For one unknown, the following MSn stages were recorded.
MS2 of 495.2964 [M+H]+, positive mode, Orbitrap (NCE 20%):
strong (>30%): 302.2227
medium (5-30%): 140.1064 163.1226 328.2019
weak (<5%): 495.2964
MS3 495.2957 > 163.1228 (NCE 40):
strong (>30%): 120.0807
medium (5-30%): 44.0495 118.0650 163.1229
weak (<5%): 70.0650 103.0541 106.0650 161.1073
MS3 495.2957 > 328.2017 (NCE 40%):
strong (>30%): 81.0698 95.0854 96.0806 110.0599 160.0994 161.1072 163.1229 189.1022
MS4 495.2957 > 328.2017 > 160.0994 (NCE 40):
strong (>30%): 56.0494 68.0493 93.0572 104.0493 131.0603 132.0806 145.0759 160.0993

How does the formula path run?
C28H39N4O4+ -(C18H24N2O4)-> C10H15N2+
C28H39N4O4+ -(C9H13NO2)-> C19H26N3O2+ -(C9H14NO2)-> C10H12N2+
- Composition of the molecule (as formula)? C28H38N4O4
- Compound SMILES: CCOC(=O)c1c(C)[nH]c(C(=O)N2CCC(C(C)C(=O)N3CCN(c4ccccc4)CC3)CC2)c1C
